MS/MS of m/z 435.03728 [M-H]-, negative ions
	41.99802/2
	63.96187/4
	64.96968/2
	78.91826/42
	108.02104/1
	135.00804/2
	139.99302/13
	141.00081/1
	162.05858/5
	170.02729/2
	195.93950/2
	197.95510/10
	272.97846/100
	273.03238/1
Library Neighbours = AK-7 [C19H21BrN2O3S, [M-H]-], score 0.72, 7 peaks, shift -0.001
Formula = C19H21BrN2O3S
Fragments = 272.97846 C13H8BrNO-; 197.95510 C7H5BrNO-; 162.05858 C6H12NO2S-; 139.99302 C6H4O2S-; 78.91826 Br-; 63.96187 O2S-
Smiles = c1cc(S(=O)(=O)N(C)C2CCCC2)ccc1C(=O)Nc1cccc(Br)c1
Instrument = Orbitrap ID-X
Collision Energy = NCE 60
